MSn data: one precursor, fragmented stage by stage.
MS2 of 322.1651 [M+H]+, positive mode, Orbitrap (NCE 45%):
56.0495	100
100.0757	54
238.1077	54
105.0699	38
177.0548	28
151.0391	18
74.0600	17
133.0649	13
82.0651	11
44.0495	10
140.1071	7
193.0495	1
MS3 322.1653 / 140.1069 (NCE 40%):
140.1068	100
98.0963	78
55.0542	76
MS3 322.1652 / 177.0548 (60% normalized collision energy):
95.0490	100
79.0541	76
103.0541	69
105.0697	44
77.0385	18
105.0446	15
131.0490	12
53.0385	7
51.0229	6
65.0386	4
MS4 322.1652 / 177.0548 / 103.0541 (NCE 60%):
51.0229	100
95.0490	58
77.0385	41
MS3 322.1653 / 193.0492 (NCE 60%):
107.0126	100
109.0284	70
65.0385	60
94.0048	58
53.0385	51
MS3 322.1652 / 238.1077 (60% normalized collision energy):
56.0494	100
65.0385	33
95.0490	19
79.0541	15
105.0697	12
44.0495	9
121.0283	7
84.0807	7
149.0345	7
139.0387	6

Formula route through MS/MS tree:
C17H24NO5+, minus C9H10O4 gives C8H14NO+
C17H24NO5+, minus C7H15NO2 gives C10H9O3+, minus C2H2O3 gives C8H7+
C17H24NO5+, minus C7H15NO gives C10H9O4+
C17H24NO5+, minus C5H8O gives C12H16NO4+
formula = C17H23NO5
smiles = O=C(O)c1ccc(OCC(O)CN2CCOCC23CCC3)cc1
